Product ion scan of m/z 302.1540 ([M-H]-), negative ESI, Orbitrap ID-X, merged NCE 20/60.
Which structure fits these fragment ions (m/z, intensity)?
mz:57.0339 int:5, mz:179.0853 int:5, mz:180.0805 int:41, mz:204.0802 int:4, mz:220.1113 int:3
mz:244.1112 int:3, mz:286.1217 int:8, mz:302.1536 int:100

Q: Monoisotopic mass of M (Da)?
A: 303.1623
Q: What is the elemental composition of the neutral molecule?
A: C21H21NO
Q: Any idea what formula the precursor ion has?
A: C21H20NO-
Q: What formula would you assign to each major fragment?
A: 286.1217 C20H16NO-; 244.1112 C18H14N-; 204.0802 C15H10N-; 180.0805 C13H10N-; 179.0853 C14H11-
Q: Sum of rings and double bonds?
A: 12
Q: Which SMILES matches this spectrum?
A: CC1(C)CC(=O)C=C(Nc2ccc3c(c2)Cc2ccccc2-3)C1
